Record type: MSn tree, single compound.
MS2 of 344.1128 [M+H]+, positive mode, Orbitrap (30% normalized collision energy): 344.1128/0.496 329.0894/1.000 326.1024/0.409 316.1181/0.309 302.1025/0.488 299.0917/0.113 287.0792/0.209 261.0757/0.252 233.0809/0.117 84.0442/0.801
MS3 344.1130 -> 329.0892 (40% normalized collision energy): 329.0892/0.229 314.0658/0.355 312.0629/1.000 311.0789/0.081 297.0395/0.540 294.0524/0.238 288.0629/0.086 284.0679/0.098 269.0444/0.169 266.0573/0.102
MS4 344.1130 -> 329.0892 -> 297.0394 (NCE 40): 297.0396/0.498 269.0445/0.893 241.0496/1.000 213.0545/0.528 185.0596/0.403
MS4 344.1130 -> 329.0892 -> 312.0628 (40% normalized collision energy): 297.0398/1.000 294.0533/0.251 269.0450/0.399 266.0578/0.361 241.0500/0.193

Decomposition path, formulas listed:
C18H18NO6+ -(CH3)-> C17H15NO6+ -(CH6N)-> C16H9O6+
C18H18NO6+ -(CH3)-> C17H15NO6+ -(H3N)-> C17H12O6+
Formula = C18H17NO6
Class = Benzenoids > Benzene and substituted derivatives
Smiles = CC(=O)c1c(O)c(C)c(O)c2c1OC1=CC(=O)C(=C(C)N)C(=O)C12C
Name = Usenamine A
